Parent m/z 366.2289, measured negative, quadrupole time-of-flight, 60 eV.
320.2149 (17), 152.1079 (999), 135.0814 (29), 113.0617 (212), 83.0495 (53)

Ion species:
[M+HCOO]-
Q: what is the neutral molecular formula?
C19H31NO3
Which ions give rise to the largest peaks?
152.1079 C9H14NO-, 113.0617 C6H9O2-, 83.0495 C5H7O-
What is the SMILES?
O=C(CC1CC2CCC1C2)NC(C1CC1)C1(CO)CCOCC1
